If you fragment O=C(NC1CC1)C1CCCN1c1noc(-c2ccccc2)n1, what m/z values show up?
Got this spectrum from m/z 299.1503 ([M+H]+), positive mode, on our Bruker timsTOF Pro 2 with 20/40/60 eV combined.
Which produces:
mass = 77.0388 h = 9.9 ion = C6H5+ / mass = 104.0497 h = 2.0 ion = C7H6N+ / mass = 105.0337 h = 18.1 ion = C7H5O+ / mass = 111.0555 h = 4.0 ion = C5H7N2O+ / mass = 172.0510 h = 3.6 ion = C9H6N3O+ / mass = 214.0981 h = 100.0 ion = C12H12N3O+ / mass = 299.1509 h = 3.4 ion = C16H19N4O2+
